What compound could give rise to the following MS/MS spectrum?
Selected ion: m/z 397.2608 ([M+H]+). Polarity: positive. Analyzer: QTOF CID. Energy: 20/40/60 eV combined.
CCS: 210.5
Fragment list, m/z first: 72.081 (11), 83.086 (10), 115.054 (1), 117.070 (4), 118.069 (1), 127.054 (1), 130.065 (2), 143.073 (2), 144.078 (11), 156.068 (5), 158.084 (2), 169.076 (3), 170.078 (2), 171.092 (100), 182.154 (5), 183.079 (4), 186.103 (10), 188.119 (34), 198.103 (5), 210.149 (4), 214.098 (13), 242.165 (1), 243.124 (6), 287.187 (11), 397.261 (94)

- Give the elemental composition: C23H32N4O2
- Deduced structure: CC(NC(=O)C(NC(=O)C1CCCCC1)C(C)C)c1ccc(-n2ccnc2)cc1
